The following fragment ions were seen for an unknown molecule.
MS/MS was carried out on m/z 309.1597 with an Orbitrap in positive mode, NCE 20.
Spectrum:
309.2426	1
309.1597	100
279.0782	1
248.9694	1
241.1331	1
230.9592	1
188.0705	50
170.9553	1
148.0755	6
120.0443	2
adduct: [M+H]+
formula: C19H20N2O2
name: 3-[(cyclopropylcarbonyl)amino]-N-ethyl-N-phenylbenzamide
smiles: c1ccccc1N(CC)C(=O)c1cccc(NC(=O)C2CC2)c1
